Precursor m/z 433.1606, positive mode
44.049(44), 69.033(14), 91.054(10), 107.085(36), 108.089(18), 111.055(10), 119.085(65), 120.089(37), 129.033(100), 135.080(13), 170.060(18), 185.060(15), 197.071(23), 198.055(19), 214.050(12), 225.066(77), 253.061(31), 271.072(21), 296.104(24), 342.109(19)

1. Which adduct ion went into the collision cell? [M+H]+
2. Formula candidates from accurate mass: C16H28Cl2F6N2 (-0.1 ppm), C22H20N6O4 (-3.0 ppm), C18H30ClN4O2PS (+4.1 ppm), C25H21F5O (+4.8 ppm); 103 CHNOPSFCl formulas within 5 ppm
3. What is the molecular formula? C22H20N6O4
4. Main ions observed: 253.061 C14H9N2O3+, 225.066 C13H9N2O2+, 197.071 C12H9N2O+, 129.033 C9H5O+, 44.049 C2H6N+
5. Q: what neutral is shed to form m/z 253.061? C8H12N4O
6. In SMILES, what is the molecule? Cc1cnc(NC(=O)c2cc(Oc3cnc(C(=O)N(C)C)nc3)c3cc(C)oc3c2)cn1
7. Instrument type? Orbitrap ID-X
8. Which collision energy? 60% (normalized)
